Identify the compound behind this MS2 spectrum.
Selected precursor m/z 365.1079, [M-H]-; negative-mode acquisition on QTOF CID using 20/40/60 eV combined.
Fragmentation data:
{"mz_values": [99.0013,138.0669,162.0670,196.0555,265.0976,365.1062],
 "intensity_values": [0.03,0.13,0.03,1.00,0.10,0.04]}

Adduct [M-H]- -> M = 365.1079 + 1.0073 = 366.1152 Da
Mass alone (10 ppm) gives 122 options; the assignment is C19H18N4O2S, error +0.4 ppm, RDBE 13.
Main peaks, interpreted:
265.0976 C16H13N2O2-, loss of C3H4N2S
196.0555 C8H10N3OS-, loss of C11H7NO
Q: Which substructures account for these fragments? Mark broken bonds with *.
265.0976 *C(=O)C1CCCN1C(=O)Cc1cnc2ccccc2c1
196.0555 *N1CCCC1C(=O)Nc1nccs1
All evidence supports C19H18N4O2S with the connectivity O=C(Nc1nccs1)C1CCCN1C(=O)Cc1cnc2ccccc2c1.
Because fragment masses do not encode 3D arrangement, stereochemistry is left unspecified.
